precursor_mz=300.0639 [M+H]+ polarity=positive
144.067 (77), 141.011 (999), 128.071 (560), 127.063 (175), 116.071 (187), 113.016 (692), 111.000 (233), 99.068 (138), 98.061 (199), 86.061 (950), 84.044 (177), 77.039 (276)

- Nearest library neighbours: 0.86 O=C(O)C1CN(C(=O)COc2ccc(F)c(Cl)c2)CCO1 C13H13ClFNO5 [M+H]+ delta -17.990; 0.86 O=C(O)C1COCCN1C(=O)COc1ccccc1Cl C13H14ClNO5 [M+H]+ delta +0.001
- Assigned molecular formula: C13H14ClNO5
- Assign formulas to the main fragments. 141.011 C7H6ClO+; 128.071 C6H10NO2+; 116.071 C5H10NO2+; 113.016 C6H6Cl+; 111.000 C6H4Cl+; 98.061 C5H8NO+; 86.061 C4H8NO+; 77.039 C6H5+
- Structural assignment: O=C(O)C1CN(C(=O)COc2ccccc2Cl)CCO1
- Which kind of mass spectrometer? Bruker timsTOF Pro 2
- Collision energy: 40 eV
- CCS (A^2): 162.8
